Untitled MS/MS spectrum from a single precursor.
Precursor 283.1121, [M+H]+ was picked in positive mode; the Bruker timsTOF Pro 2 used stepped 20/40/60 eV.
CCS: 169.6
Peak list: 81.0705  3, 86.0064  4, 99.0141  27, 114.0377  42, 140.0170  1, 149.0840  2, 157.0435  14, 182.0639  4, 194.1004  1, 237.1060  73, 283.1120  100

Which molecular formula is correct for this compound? C13H18N2O3S. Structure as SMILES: N(C(=O)c1cnc(CC)s1)C1(C(=O)O)CCCCC1.
